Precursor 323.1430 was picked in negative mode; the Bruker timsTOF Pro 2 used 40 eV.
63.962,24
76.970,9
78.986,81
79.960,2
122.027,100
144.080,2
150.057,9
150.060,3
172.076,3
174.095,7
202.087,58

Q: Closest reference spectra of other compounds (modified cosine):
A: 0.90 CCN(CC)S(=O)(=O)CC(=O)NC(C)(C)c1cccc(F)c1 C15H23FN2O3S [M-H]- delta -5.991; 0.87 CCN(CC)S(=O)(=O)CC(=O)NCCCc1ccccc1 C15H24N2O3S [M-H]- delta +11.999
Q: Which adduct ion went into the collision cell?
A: [M-H]-
Q: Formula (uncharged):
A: C16H24N2O3S
Q: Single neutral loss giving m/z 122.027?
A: C13H15NO
Q: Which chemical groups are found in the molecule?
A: amide, sulfonamide, benzene ring
Q: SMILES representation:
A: CCN(CC)S(=O)(=O)CC(=O)NC1CCc2ccccc2C1
